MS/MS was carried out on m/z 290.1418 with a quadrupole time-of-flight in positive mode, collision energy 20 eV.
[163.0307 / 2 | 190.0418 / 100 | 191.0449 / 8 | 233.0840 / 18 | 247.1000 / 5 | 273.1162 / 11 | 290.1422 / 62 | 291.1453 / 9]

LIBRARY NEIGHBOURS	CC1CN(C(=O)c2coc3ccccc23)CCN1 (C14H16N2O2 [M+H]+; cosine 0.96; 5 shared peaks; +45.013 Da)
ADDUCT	[M+H]+
FORMULA	C14H16FN5O
PRECURSOR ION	C14H17FN5O+
FRAGMENTS	273.1162 C14H14FN4O+, 247.1000 C12H12FN4O+, 233.0840 C11H10FN4O+, 190.0418 C9H5FN3O+
SMILES	C1CN(C(=O)c2ccc(-n3cncn3)c(F)c2)C(C)CN1
